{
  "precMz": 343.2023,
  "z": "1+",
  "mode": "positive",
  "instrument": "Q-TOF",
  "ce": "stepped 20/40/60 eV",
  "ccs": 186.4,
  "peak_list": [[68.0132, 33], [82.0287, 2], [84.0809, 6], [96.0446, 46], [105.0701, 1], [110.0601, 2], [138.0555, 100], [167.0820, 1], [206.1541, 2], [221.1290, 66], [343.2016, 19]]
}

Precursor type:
[M+H]+
Give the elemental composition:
C20H26N2O3
Any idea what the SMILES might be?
CCc1noc(C)c1C(=O)N1CCC(Oc2c(C)cccc2C)CC1
